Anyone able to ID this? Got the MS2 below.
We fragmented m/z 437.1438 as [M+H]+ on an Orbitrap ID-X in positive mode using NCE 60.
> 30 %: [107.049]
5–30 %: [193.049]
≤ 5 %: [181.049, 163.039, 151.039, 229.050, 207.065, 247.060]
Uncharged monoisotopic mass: 436.1369. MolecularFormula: C21H24O10. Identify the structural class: Linear 1,3-diarylpropanoids. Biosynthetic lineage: Shikimates and Phenylpropanoids / Flavonoids. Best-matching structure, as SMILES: O=C(CCc1ccc(O)cc1)c1c(O)cc(O)c(C2OC(CO)C(O)C(O)C2O)c1O. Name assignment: Nothofagin. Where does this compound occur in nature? Aspalathus linearis.
